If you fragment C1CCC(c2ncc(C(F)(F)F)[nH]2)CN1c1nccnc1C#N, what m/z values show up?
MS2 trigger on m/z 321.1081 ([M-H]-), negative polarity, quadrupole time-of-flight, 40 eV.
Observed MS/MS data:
92.0258 96 C4H2N3-
119.0366 948 C5H3N4-
148.0255 999 C5H3F3N2-
149.0520 100 C8H6FN2-
174.0413 118 C7H5F3N2-
187.0486 100 C8H6F3N2-
189.0647 369 C8H8F3N2-
201.0637 110 C9H8F3N2-
216.0761 84 C9H9F3N3-
234.0793 101 C13H8N5-
261.0895 84 C14H9N6-
280.0683 77 C11H7F3N6-
281.0959 158 C14H10FN6-
304.0827 146 C14H9F3N5-
305.0893 142 C14H10F3N5-
321.1090 182 C14H12F3N6-
CCS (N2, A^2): 166.8
